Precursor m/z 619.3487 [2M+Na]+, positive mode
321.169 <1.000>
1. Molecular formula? C17H22N4O
2. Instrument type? Bruker timsTOF Pro 2
3. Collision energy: 20 eV
4. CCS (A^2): 258.1
